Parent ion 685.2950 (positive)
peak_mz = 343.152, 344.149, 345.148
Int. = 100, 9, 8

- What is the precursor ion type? [2M+H]+
- Which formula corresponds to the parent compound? C16H26N2O2S2
- Instrument: Bruker timsTOF Pro 2
- CE: 20 eV
- Collision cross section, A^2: 267.3
